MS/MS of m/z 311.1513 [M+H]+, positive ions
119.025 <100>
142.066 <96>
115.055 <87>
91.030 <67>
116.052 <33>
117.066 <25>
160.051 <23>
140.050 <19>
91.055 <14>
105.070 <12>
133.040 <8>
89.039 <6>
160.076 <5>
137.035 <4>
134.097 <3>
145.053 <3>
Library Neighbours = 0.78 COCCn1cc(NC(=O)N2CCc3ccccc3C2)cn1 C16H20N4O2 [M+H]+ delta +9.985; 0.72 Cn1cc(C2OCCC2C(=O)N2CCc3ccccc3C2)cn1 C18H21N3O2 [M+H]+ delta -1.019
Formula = C17H18N4O2
Precursor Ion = C17H19N4O2+
Fragments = 142.066 C10H8N+; 119.025 C6H3N2O+; 115.055 C9H7+
Rdbe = 11
Smiles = CNC(=O)c1cccc(NC(=O)N2CCc3ccccc3C2)n1
Instrument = Bruker timsTOF Pro 2
Collision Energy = 60 eV
Ccs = 178.3
